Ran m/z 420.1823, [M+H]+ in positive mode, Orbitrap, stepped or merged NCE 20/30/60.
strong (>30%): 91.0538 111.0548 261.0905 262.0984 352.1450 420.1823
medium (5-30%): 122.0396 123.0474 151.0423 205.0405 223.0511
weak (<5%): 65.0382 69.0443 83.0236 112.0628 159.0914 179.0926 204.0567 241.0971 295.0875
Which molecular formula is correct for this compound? C23H22FN5O2. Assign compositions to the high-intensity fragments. 352.1450 C20H19FN3O2+; 262.0984 C13H13FN3O2+; 205.0405 C10H6FN2O2+; 91.0538 C7H7+. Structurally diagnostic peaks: 91.0538 = benzyl/tropylium. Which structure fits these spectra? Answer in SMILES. O=C(NCCCn1ccnc1)c1nn(-c2ccc(F)cc2)cc1OCc1ccccc1.
